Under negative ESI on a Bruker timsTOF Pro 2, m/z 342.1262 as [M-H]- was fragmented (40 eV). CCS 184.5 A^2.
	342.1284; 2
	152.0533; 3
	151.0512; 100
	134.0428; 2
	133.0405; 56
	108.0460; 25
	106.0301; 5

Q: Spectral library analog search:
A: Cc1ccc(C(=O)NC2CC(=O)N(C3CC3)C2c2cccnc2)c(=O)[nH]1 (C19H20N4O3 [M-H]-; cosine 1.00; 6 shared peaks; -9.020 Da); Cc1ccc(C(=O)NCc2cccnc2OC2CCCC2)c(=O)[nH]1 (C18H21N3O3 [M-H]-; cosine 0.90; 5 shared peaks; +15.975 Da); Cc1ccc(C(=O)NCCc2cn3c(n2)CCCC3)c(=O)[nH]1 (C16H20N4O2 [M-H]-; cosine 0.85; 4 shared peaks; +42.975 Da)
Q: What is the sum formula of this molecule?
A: C18H18FN3O3
Q: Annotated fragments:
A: 151.0512 C7H7N2O2-; 133.0405 C7H5N2O-; 108.0460 C6H6NO-
Q: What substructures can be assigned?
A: amide; lactam; benzene ring; pyridine; aryl fluoride
Q: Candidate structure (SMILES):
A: Cc1ccc(C(=O)NC2CC(=O)N(C)C2c2ccc(F)cc2)c(=O)[nH]1
